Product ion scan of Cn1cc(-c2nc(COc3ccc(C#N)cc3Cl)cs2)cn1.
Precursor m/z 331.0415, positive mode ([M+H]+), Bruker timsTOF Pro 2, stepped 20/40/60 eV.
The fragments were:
major (> 30 %) at m/z 108.0558,178.0440 [C8H8N3S+],179.0513.
moderate (5–30 %) at m/z 70.9949,180.0481,331.0418 [C15H12ClN4OS+].
minor (≤ 5 %) at m/z 164.0277 [C7H6N3S+].
